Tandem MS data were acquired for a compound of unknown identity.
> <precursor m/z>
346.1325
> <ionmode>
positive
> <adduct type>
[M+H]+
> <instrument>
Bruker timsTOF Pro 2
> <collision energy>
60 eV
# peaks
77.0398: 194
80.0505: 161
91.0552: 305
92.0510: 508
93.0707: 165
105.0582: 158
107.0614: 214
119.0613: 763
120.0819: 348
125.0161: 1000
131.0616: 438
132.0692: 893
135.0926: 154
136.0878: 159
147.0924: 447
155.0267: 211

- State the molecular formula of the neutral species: C18H20ClN3O2
- Structure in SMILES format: COc1ccc(Cl)cc1CC(=O)N1CCc2nc[nH]c2C12CCC2
